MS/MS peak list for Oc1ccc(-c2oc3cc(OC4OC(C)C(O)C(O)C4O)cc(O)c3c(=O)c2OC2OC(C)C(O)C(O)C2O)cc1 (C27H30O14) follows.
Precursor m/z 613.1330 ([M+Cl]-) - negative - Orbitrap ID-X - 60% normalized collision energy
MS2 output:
169.066, 3
189.056, 2
213.056, 3
227.035, 2
255.029, 17 C14H7O5-
257.045, 4 C14H9O5-
283.024, 100 C15H7O6-
284.032, 5 C15H8O6-
285.040, 85 C15H9O6-
